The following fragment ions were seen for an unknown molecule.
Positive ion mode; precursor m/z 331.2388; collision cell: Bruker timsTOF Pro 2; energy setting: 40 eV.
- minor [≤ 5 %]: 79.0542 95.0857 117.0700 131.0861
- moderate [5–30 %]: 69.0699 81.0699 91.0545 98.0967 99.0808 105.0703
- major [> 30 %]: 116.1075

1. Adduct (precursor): [M+H]+
2. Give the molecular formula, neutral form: C20H30N2O2
3. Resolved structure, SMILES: C(CC1CCOC1)NC(=O)NC(C)C1(c2ccccc2)CCCC1
